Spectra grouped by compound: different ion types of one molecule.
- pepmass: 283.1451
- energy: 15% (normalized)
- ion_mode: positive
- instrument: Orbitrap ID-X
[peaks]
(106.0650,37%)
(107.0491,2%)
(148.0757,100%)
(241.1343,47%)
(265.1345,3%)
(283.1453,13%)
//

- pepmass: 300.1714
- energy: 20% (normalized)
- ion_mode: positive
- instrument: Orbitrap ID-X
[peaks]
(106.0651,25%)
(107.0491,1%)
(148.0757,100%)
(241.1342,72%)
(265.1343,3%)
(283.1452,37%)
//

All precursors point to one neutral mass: 282.1378 from 283.1451 as [M+H]+, 282.1376 from 300.1714 as [M+NH4]+.
Q: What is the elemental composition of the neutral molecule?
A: C17H18N2O2
Q: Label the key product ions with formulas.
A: from the [M+H]+ precursor, 241.1343 C15H17N2O+; 148.0757 C9H10NO+; 106.0650 C7H8N+
Q: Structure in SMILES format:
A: C(C)(=O)Nc1ccc(Cc2ccc(NC(C)=O)cc2)cc1
